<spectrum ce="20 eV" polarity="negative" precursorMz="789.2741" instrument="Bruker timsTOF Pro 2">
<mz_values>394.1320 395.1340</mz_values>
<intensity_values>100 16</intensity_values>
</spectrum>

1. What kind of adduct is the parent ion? [2M-H]-
2. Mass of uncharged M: 395.1403
3. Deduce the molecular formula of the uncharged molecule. C19H25NO6S
4. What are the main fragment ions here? 394.1320 C19H24NO6S-
